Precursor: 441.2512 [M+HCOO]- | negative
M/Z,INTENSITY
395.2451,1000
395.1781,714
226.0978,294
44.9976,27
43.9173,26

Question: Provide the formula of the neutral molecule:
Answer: C23H32N4O2
Question: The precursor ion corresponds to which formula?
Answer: C24H33N4O4-
Question: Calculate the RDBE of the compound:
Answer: 10
Question: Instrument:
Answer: Orbitrap ID-X
Question: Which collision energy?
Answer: NCE 20%
